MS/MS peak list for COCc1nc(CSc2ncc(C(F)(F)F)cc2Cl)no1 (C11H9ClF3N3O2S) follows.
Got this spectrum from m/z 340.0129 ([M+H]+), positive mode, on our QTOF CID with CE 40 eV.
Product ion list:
Mz: 98.048, h: 0.05
Mz: 99.056, h: 0.16
Mz: 128.059, h: 0.06
Mz: 177.994, h: 0.08
Mz: 179.983, h: 0.69
Mz: 181.999, h: 0.06
Mz: 191.949, h: 0.11
Mz: 197.994, h: 0.06
Mz: 206.994, h: 0.09
Mz: 211.955, h: 0.11
Mz: 212.963, h: 0.58
Mz: 213.970, h: 1.00
Mz: 214.968, h: 0.12
Mz: 225.970, h: 0.32
Mz: 237.971, h: 0.19
Mz: 238.967, h: 0.22
Mz: 250.966, h: 0.07
Mz: 267.969, h: 0.07
Mz: 279.992, h: 0.05
